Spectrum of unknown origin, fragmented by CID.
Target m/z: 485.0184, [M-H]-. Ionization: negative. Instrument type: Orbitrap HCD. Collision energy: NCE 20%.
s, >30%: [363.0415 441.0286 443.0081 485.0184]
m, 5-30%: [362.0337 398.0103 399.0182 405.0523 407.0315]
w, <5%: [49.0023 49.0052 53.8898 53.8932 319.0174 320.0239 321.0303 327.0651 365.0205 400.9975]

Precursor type [M-H]-; M(neutral) = 485.0184 + 1.0073 = 486.0257 Da.
How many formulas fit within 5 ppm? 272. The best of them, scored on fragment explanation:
C16H13ClFN6O7P +0.2 ppm, 68%
C17H13Cl2FN6O6 -0.2 ppm, 68%
C16H13ClF2N8O2S2 -0.6 ppm, 68%
C24H16Cl2O7 -3.4 ppm, 97%
Formula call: C24H16Cl2O7 | -3.4 ppm | RDBE 16
Fragment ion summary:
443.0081 C22H13Cl2O6-, loss of ketene (C2H2O)
441.0286 C23H15Cl2O5-, loss of carbon dioxide (CO2)
407.0315 C22H12ClO6-, loss of C2H3ClO
405.0523 C23H14ClO5-, loss of CHClO2
400.9975 C20H11Cl2O5-, loss of C4H4O2
399.0182 C21H13Cl2O4-, loss of C3H2O3
398.0103 C21H12Cl2O4-, loss of C3H3O3
363.0415 C21H12ClO4-, loss of C3H3ClO3
362.0337 C21H11ClO4-, loss of C3H4ClO3
Observed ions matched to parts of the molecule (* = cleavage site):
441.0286 *c1ccccc1C1c2cc(Cl)c(OC(C)=O)cc2Oc2cc(OC(C)=O)c(Cl)cc21
400.9975 *Oc1cc2c(cc1Cl)C(c1ccccc1C(=O)O)c1cc(Cl)c(O*)cc1O2
Everything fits c1(Cl)cc2c(cc1OC(C)=O)Oc1cc(OC(C)=O)c(Cl)cc1C2c1ccccc1C(=O)O, a C24H16Cl2O7 molecule.
